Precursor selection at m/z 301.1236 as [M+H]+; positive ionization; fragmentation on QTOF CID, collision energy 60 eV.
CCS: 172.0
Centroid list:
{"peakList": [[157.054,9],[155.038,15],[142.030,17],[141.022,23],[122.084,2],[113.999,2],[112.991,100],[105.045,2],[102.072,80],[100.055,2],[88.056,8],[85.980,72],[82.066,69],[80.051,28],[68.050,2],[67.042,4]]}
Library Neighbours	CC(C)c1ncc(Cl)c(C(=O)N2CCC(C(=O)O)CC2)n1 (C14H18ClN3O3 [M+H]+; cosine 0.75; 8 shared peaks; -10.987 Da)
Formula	C13H18ClFN4O
Smiles	CC(C)c1ncc(Cl)c(C(=O)NCC2CC(F)CN2)n1
Name	5-chloro-N-{[(2S,4S)-4-fluoropyrrolidin-2-yl]methyl}-2-(propan-2-yl)pyrimidine-4-carboxamide
